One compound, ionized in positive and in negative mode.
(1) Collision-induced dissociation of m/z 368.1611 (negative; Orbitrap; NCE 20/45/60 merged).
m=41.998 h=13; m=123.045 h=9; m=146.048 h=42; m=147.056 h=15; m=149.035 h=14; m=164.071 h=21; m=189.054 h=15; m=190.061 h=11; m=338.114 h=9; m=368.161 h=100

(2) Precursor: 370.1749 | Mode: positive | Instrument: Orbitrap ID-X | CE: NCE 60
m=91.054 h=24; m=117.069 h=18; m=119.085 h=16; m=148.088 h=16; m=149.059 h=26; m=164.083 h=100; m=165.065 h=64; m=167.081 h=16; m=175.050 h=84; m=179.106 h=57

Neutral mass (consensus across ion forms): 369.1684 from 368.1611 as [M-H]-; 369.1676 from 370.1749 as [M+H]+
FORMULA	C20H23N3O4
FRAGMENTS	from the [M-H]- precursor, 190.061 C9H8N3O2-; 189.054 C9H7N3O2-; 147.056 C8H7N2O-; 146.048 C8H6N2O-; 41.998 CNO-
SMILES	COc1cc(C)c(C(C)NC(=O)c2ccc3[nH]c(=O)n(C)c3c2)cc1OC
